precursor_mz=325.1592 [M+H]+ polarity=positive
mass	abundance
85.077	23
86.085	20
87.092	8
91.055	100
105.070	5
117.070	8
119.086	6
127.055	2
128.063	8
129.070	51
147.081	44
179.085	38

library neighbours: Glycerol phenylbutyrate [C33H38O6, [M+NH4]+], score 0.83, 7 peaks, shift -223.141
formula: C16H24N2O3S
precursor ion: C16H25N2O3S+
smiles: O=S(=O)(CC)N1CCN(C(=O)CCCc2ccccc2)CC1
instrument: Bruker timsTOF Pro 2
collision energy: 40 eV
ccs: 171.4
